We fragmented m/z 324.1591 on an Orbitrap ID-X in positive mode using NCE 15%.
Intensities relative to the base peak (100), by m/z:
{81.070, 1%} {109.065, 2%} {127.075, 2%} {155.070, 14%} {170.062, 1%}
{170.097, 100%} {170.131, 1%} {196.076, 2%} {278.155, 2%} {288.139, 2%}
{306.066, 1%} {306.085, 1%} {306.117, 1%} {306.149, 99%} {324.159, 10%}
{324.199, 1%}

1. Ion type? [M+H]+
2. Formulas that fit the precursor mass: C8H21F4N7S (+0.9 ppm), C20H21NO3 (-1.0 ppm), C15H22ClN5O (+1.7 ppm); 18 CHNOPSFCl formulas within 5 ppm
3. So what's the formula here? C20H21NO3
4. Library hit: 2-[([1,1'-biphenyl]-2-ylamino)carbonyl]cyclohexanecarboxylic acid
5. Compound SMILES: O=C(O)C1CCCCC1C(=O)Nc1ccccc1-c1ccccc1
